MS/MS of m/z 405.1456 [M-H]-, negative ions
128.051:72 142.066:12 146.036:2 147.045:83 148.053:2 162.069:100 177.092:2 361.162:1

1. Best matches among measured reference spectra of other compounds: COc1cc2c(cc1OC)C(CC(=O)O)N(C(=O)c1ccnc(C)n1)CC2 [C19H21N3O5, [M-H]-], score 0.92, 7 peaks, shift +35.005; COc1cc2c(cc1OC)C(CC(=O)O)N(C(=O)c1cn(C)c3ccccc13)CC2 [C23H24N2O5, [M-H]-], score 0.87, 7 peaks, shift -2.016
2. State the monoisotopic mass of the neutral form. 406.1529
3. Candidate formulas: C23H22N2O5 (0.0 ppm), C16H25ClF2N6S (+2.7 ppm), C10H28Cl2N10OS (-4.1 ppm), C15H26F4N2O4S (-5.1 ppm), C21H19FN6O2 (-6.1 ppm); 161 CHNOPSFCl formulas within 10 ppm
4. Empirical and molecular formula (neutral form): C23H22N2O5
5. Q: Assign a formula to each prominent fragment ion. 162.069 C10H10O2-, 147.045 C9H7O2-, 128.051 C9H6N-
6. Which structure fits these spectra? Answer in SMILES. COc1cc2c(cc1OC)C(CC(=O)O)N(C(=O)c1cccc3cccnc13)CC2
7. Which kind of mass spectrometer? Bruker timsTOF Pro 2
8. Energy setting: 40 eV
9. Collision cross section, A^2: 199.3
